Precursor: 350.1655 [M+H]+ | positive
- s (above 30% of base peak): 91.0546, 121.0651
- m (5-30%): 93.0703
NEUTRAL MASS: 349.1572
FORMULA: C16H23N5O2S
FRAGMENTS: 121.0651 C8H9O+; 93.0703 C7H9+; 91.0546 C7H7+
GROUPS: amide; methoxy; thioether; benzene ring
SMILES: COc1ccccc1CN(C)C(=O)CSc1nnnn1C(C)(C)C
INSTRUMENT: Bruker timsTOF Pro 2
COLLISION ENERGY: 40 eV
CCS: 181.3
